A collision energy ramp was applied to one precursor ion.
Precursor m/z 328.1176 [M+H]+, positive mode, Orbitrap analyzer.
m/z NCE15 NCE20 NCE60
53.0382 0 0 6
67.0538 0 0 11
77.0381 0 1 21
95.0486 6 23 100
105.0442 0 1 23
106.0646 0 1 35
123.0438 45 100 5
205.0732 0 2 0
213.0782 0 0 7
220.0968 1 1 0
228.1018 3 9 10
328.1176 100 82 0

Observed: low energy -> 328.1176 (C18H18NO5+) base peak; high energy -> 95.0486 (C6H7O+) base peak.
- Formula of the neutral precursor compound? C18H17NO5
- What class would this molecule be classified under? Benzene and substituted derivatives / Diphenylethers
- Elucidated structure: COc1ccccc1Oc1ccc(N2CC(C(=O)O)CC2=O)cc1
